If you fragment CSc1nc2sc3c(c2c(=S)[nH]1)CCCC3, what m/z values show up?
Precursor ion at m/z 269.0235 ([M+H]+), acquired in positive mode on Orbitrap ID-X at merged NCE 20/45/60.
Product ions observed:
strong (>30%): 269.0236 [C11H13N2S3+]
medium (5-30%): 191.9813 [C8H4N2S2+] 220.0127 [C10H8N2S2+] 221.0205 [C10H9N2S2+] 235.0362
